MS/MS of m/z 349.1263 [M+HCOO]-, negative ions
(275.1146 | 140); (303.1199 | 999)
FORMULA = C13H16N6O3
PRECURSOR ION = C14H17N6O5-
FRAGMENTS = 303.1199 C13H15N6O3-
NEUTRAL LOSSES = CH2O2 (formic acid from the adduct) to 303.1199
GROUPS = amide; methoxy; benzene ring
SMILES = COc1ccc(NC(C)=O)cc1NC(=O)CCn1cnnn1
INSTRUMENT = Orbitrap ID-X
COLLISION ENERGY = 15% (normalized)
